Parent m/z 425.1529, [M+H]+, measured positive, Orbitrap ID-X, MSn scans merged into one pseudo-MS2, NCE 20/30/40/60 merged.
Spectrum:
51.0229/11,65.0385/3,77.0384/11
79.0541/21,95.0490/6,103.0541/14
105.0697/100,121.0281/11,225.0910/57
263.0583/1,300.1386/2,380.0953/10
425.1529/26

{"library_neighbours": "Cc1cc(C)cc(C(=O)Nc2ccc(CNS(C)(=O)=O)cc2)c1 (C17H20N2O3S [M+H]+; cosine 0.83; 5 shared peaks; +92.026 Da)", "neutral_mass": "424.1457", "formula": "C23H24N2O4S", "fragments": "380.0953 C21H18NO4S+; 225.0910 C15H13O2+; 121.0281 C7H5O2+; 105.0697 C8H9+; 103.0541 C8H7+; 95.0490 C6H7O+; 79.0541 C6H7+; 77.0384 C6H5+", "smiles": "CN(C)S(=O)(=O)c1ccc(NC(=O)c2ccc(OCCc3ccccc3)cc2)cc1"}
